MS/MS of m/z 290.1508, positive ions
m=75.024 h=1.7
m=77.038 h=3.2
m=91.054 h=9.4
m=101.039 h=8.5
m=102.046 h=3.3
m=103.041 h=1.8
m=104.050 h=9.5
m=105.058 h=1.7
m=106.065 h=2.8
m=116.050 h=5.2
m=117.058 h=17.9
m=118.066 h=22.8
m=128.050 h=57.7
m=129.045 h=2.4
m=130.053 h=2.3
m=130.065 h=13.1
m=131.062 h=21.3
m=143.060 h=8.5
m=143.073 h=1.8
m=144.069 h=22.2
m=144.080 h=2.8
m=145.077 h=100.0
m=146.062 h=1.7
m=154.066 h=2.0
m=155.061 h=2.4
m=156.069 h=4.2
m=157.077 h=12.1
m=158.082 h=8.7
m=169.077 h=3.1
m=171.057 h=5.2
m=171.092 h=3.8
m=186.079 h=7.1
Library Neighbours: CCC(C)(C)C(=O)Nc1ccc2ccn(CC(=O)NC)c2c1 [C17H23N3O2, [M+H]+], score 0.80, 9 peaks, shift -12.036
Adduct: [M+H]+
Candidate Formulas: C8H19N9OS (+0.7 ppm), C15H19N3O3 (+3.1 ppm), C13H16FN7 (-5.5 ppm), C15H19F4N (-6.4 ppm); 20 CHNOPSFCl formulas within 10 ppm
Formula: C15H19N3O3
Groups: amide; methoxy; benzene ring; indole
Smiles: CNC(=O)Cn1ccc2ccc(NC(=O)CCOC)cc21
Instrument: Bruker timsTOF Pro 2
Collision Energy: 60 eV
Ccs: 166.8
